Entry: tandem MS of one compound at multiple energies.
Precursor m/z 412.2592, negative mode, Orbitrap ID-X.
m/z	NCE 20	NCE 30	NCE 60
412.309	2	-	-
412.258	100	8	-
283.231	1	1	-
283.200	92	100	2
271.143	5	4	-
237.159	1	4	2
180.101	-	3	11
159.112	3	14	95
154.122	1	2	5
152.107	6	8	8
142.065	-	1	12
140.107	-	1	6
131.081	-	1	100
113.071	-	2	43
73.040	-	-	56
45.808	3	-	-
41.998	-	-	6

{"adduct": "[M-H]-", "fragments": "283.200 C15H27N2O3-, 180.101 C10H14NO2-, 159.112 C7H15N2O2-, 142.065 C10H8N-", "formula": "C24H35N3O3", "class": "Amino acids, peptides, and analogues", "name": "N-(3-ETHOXYPROPYL)-3-(1H-INDOL-3-YL)-2-[(4-METHYLCYCLOHEXYL)FORMAMIDO]PROPANAMIDE", "smiles": "CCOCCCNC(=O)C(Cc1c[nH]c2ccccc12)NC(=O)C1CCC(C)CC1"}
